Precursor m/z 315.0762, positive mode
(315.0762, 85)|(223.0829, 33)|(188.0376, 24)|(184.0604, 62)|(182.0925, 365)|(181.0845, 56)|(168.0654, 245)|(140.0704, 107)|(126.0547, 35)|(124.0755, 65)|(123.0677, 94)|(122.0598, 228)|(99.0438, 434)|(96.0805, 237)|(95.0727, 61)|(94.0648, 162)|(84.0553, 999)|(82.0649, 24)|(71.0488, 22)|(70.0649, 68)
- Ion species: [M]+
- Suggest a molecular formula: C11H15N4O5S+
- Assign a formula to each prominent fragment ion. 182.0925 C8H12N3O2+; 168.0654 C8H10NO3+; 122.0598 C7H8NO+; 99.0438 C5H7O2+; 84.0553 C3H6N3+
- Can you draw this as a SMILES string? n1n(CC2(C)C(C(=O)O)N3C(=O)CC3S2(=O)=O)cc[n+]1C
- MS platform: Orbitrap ID-X
- Energy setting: 30% (normalized)
